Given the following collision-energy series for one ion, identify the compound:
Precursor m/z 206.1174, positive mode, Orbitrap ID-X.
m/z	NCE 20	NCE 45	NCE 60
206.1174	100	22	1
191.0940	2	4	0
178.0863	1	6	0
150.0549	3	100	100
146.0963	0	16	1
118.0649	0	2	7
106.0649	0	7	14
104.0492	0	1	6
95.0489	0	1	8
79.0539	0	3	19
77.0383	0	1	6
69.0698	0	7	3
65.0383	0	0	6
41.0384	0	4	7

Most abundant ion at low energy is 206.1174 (C12H16NO2+); at high energy it is 150.0549 (C8H8NO2+).
adduct	[M+H]+
formula	C12H15NO2
smiles	O=C(O)c1ccc(N2CCCCC2)cc1
